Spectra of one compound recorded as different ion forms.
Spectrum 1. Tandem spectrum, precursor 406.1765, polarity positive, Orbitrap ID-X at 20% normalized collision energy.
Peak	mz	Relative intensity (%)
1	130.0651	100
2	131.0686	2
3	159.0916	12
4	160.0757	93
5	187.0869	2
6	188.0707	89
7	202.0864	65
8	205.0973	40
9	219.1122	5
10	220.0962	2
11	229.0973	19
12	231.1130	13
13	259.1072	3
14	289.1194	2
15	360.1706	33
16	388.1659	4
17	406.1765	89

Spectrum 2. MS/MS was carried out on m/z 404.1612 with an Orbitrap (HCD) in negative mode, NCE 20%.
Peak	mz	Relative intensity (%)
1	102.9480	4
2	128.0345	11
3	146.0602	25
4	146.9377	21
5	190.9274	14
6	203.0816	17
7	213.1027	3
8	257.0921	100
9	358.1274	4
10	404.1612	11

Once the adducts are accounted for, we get 405.1692 from 406.1765 as [M+H]+; 405.1685 from 404.1612 as [M-H]-.
Formula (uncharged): C23H23N3O4
Note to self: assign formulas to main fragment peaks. from the [M-H]- precursor, 257.0921 C14H13N2O3-, 213.1027 C13H13N2O-, 203.0816 C11H11N2O2-, 146.0602 C9H8NO-, 128.0345 C5H6NO3-
Class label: Organic acids and derivatives / Carboxylic acids and derivatives
What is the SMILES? COc1ccc2c(ccn2CCC(=O)NC(Cc2c[nH]c3ccccc23)C(=O)O)c1
